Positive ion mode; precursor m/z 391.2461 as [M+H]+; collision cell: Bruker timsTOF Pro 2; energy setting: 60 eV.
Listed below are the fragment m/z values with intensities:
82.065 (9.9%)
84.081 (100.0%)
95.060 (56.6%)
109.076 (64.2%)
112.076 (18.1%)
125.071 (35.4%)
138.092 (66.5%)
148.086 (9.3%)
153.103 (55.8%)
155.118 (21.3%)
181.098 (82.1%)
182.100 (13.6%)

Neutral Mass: 390.2379
Formula: C19H30N6O3
Fragments: 181.098 C9H13N2O2+, 155.118 C8H15N2O+, 153.103 C8H13N2O+, 138.092 C8H12NO+, 125.071 C6H9N2O+, 109.076 C6H9N2+, 95.060 C5H7N2+, 84.081 C5H10N+
Groups: lactam; tertiary amine; urea; piperidine; morpholine; pyrazole
Smiles: CN1CCOC(CNC(=O)NC2CC3CCCCN3C2=O)C1c1cnn(C)c1
